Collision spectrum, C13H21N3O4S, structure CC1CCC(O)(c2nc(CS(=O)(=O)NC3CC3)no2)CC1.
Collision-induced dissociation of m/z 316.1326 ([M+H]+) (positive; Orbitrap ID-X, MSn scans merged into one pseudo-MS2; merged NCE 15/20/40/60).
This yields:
**5-30%** 55.0541 [C4H7+]	93.0696 [C7H9+]	95.0602 [C5H7N2+]	113.0957 [C7H13O+]	147.1040	179.1178 [C10H15N2O+]	316.1322 [C13H22N3O4S+]
**>30%** 56.0493 [C3H6N+]	57.0572 [C3H7N+]	67.0540 [C5H7+]	70.0649	95.0853 [C7H11+]	112.0867	123.0802	234.1601	298.1219 [C13H20N3O3S+]
